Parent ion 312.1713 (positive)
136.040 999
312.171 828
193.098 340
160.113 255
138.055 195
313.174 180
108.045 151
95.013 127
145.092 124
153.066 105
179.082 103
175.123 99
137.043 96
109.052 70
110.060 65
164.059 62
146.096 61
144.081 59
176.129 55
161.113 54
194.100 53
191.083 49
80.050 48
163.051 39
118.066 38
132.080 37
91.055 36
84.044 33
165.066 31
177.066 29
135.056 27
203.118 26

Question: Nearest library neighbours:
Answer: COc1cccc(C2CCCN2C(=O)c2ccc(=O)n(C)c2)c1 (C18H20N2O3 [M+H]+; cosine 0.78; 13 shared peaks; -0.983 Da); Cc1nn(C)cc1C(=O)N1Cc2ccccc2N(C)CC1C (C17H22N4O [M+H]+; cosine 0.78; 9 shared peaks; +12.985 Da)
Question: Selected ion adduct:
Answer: [M+H]+
Question: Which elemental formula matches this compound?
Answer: C18H21N3O2
Question: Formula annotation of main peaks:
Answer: 193.098 C10H13N2O2+, 160.113 C11H14N+, 138.055 C7H8NO2+, 136.040 C7H6NO2+, 108.045 C6H6NO+
Question: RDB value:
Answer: 10
Question: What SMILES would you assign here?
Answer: CC1CN(C)c2ccccc2CN1C(=O)c1ccc(=O)n(C)c1
Question: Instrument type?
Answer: Bruker timsTOF Pro 2
Question: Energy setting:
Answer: 20/40/60 eV combined
Question: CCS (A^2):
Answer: 172.9
